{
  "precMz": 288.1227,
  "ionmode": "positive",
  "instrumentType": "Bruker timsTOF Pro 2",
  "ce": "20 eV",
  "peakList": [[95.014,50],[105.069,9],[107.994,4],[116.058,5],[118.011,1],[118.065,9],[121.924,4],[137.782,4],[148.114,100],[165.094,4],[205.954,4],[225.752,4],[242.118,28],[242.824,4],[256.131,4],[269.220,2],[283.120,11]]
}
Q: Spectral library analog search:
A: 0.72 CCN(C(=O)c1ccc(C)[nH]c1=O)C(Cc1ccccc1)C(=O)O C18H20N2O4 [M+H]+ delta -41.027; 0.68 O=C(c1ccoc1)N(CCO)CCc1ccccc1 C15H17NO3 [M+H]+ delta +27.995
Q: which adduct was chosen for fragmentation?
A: [M+H]+
Q: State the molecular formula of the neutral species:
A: C16H17NO4
Q: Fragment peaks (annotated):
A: 242.118 C15H16NO2+; 148.114 C10H14N+; 118.065 C8H8N+; 105.069 C8H9+; 95.014 C5H3O2+
Q: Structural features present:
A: carboxylic acid, amide, benzene ring, furan
Q: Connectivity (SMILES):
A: c1(C(=O)N(CC)C(Cc2ccccc2)C(=O)O)ccoc1
Q: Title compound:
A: 2-[N-ethyl-1-(furan-3-yl)formamido]-3-phenylpropanoic acid
